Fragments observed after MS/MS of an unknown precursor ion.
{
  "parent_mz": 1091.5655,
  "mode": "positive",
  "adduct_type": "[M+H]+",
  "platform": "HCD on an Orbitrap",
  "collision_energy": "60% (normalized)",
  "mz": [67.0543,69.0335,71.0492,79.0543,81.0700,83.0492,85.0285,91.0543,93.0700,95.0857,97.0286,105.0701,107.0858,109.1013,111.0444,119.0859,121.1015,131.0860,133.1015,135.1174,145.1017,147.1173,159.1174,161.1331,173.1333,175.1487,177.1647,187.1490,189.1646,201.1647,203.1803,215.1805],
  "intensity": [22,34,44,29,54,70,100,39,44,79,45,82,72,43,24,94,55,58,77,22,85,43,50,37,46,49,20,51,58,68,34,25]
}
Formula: C53H86O23
Smiles: CC1OC(OC2C(OC(=O)C34CCC(C)(C)CC3C3=CCC5C6(C)CC(O)C(OC7OC(CO)C(O)C(O)C7O)C(C)(CO)C6CCC5(C)C3(C)CC4)OC(CO)C(O)C2O)C(O)C(O)C1OC1OCC(O)C(O)C1O
Name: Polygalasaponin F
Reported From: Polygala japonica
